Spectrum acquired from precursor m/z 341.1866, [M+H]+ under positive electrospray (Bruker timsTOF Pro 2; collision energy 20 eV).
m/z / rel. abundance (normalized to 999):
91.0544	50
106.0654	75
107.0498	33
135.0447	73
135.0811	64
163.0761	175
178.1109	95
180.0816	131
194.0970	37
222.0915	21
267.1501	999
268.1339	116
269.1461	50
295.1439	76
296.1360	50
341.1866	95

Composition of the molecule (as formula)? C20H24N2O3
Which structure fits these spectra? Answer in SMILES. CCOC(=O)C(Nc1ccc(CC(=O)N(C)C)cc1)c1ccccc1
Give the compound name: ethyl 2-({4-[(dimethylcarbamoyl)methyl]phenyl}amino)-2-phenylacetate
